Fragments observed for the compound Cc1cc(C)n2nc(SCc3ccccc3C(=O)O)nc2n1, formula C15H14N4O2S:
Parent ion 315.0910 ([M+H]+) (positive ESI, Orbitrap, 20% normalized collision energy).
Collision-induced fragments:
315.091	244
297.081	999
264.101	137
181.054	589
135.044	57
